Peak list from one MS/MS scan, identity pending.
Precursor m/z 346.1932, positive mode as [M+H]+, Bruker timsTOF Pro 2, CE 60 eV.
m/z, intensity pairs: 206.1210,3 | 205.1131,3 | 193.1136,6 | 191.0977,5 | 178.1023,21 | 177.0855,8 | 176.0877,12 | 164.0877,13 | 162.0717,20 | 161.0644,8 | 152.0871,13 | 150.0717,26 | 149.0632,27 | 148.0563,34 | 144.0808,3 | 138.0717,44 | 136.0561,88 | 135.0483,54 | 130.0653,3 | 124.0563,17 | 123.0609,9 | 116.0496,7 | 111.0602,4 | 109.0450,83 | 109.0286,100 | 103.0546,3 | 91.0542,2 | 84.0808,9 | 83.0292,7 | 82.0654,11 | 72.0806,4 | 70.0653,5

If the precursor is [M+H]+, then M = 346.1932 - 1.0073 = 345.1859 Da.
Accurate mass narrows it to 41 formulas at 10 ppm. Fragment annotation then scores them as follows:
C12H24FN9S -0.1 ppm, 85%
C19H24FN3O2 +1.9 ppm, 99%
C14H25ClFN7 +4.4 ppm, 86%
C16H28FN3O2S -7.8 ppm, 87%
Top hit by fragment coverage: C19H24FN3O2 [+1.9 ppm, RDBE 9]
Fragment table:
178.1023 C11H13FN+, loss of C8H12N2O2
150.0717 C9H9FN+, loss of C10H16N2O2
149.0632 C9H8FN+, loss of C10H17N2O2
148.0563 C9H7FN+, loss of C10H18N2O2
138.0717 C8H9FN+, loss of C11H16N2O2
136.0561 C8H7FN+, loss of C11H18N2O2
135.0483 C8H6FN+, loss of C11H19N2O2
109.0450 C7H6F+, loss of C12H19N3O2; fluorobenzyl
109.0286 C6H5O2+, loss of C13H20FN3
Fragment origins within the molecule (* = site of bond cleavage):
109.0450 *Cc1cc(F)ccc1*
109.0286 *C(=O)c1ccc(C)o1
The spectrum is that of N-{[5-fluoro-2-(4-methyl-1,4-diazepan-1-yl)phenyl]methyl}-5-methylfuran-2-carboxamide, C19H24FN3O2, SMILES C(=O)(NCc1cc(F)ccc1N1CCCN(C)CC1)c1ccc(C)o1.
